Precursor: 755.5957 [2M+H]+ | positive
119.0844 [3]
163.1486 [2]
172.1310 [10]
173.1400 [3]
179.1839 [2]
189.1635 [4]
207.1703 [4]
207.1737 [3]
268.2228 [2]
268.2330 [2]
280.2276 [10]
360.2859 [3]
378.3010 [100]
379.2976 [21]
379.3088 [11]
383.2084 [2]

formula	C23H39NO3
precursor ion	C46H79N2O6+
fragments	378.3010 C23H40NO3+; 280.2276 C17H30NO2+; 207.1737 C14H23O+; 189.1635 C14H21+
smiles	CCC(C)(C)C1CCC2(CC1)CC2C(=O)N1CCOC2(CCOCC2)CC1
instrument	Bruker timsTOF Pro 2
collision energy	stepped 20/40/60 eV
